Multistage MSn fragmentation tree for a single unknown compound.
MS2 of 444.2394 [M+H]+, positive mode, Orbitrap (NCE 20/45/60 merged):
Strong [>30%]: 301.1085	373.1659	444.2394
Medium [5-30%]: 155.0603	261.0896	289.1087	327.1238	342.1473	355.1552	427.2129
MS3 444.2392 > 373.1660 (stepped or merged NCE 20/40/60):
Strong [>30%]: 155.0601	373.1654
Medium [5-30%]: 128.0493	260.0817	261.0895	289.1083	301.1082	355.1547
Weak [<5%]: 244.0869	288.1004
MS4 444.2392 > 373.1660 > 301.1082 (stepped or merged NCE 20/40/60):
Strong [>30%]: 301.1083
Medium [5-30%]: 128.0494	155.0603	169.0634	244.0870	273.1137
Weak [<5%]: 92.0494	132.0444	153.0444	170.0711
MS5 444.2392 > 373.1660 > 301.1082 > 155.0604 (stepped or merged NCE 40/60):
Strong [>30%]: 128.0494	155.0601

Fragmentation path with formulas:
C26H30N5O2+ -(C4H9N)-> C22H21N4O2+ -(C4H8O)-> C18H13N4O+ -(C8H6N2O)-> C10H7N2+
{"formula": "C26H29N5O2", "name": "Crenolanib", "smiles": "CC1(COc2ccc3c(c2)ncn3-c2ccc3cccc(N4CCC(N)CC4)c3n2)COC1"}
